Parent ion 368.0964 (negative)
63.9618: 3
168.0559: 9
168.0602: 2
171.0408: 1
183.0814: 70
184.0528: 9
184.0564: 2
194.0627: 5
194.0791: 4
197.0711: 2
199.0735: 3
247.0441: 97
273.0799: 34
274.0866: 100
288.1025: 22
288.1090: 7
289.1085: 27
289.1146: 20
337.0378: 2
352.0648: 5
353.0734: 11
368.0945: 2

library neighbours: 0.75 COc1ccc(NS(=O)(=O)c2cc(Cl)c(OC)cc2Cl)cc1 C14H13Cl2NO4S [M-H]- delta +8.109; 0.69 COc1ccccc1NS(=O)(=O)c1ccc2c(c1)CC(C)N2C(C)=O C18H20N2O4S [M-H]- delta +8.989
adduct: [M-H]-
neutral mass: 369.1035
formula: C20H19NO4S
precursor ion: C20H18NO4S-
fragments: 353.0734 C19H15NO4S-, 352.0648 C19H14NO4S-, 247.0441 C13H11O3S-, 183.0814 C13H11O-, 63.9618 O2S-
neutral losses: CH3 (a methyl radical) to 353.0734
groups: methoxy; aniline nitrogen; sulfonamide; benzene ring
smiles: COc1ccc(-c2ccc(S(=O)(=O)Nc3ccccc3OC)cc2)cc1
instrument: Bruker timsTOF Pro 2
collision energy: 40 eV
ccs: 194.4
